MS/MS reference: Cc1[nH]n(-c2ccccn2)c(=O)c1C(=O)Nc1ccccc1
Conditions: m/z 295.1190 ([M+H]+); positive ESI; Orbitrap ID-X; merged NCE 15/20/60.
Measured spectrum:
(93.044, 38), (111.055, 5), (134.071, 59) = C7H8N3+, (202.061, 100) = C10H8N3O2+
